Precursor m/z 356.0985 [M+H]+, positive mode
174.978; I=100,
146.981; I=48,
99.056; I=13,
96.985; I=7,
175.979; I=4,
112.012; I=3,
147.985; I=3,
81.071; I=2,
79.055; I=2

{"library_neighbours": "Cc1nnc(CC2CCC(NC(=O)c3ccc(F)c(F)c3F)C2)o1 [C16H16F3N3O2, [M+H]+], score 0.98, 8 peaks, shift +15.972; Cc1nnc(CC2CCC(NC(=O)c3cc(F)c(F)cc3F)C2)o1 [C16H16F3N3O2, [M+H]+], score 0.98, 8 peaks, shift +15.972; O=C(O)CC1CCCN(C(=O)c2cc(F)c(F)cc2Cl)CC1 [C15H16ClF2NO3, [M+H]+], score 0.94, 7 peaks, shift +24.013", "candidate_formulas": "C11H22ClN5O2S2 (+2.5 ppm), C16H16ClF2N3O2 (+3.7 ppm), C20H13N5S (+5.8 ppm), C10H19FN5O4PS (+9.2 ppm); 98 CHNOPSFCl formulas within 10 ppm", "formula": "C16H16ClF2N3O2", "rdbe": "9", "smiles": "Cc1nnc(CC2CCC(NC(=O)c3c(F)ccc(F)c3Cl)C2)o1", "name": "2-chloro-3,6-difluoro-N-[(1S,3R)-3-[(5-methyl-1,3,4-oxadiazol-2-yl)methyl]cyclopentyl]benzamide", "instrument": "Bruker timsTOF Pro 2", "collision_energy": "60 eV"}
